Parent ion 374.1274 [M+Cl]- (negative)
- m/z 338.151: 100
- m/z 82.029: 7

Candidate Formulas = C19H21N3O3 (-0.9 ppm), C7H21F4N9S (+1.0 ppm), C11H25N5O5S (+1.1 ppm), C15H25F3NO2P (+1.5 ppm), C19H24ClF2N (+4.3 ppm); 21 CHNOPSFCl formulas within 5 ppm
Formula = C19H21N3O3
Fragments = 338.151 C19H20N3O3-; 82.029 C4H4NO-
Smiles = c1c(NC(=O)c2cnoc2C)ccc2c1N(C(=O)C1CCCC1)CC2
Instrument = Orbitrap ID-X
Collision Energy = NCE 20%
